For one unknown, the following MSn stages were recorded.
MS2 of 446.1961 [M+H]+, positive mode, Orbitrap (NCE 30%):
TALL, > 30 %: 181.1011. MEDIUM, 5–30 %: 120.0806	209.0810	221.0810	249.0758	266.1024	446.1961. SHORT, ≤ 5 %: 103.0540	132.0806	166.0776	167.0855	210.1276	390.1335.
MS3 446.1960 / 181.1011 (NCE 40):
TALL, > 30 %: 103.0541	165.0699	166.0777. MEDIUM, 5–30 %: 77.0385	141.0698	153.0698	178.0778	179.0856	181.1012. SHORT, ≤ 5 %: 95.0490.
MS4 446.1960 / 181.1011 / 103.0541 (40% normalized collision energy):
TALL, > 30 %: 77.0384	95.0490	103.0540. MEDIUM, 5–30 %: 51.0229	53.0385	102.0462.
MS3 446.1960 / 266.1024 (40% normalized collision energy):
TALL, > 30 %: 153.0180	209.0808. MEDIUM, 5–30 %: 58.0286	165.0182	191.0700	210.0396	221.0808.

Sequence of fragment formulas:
C27H28NO5+, minus C13H15NO5 gives C14H13+, minus C6H6 gives C8H7+
C27H28NO5+, minus C14H12 gives C13H16NO5+
1. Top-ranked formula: C27H27NO5
2. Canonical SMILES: CC1(C)CC(=O)c2c(O)cc(OCC(=O)NCC(c3ccccc3)c3ccccc3)cc2O1
3. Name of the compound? N-(2,2-diphenylethyl)-2-[(5-hydroxy-2,2-dimethyl-4-oxo-3,4-dihydro-2H-chromen-7-yl)oxy]acetamide
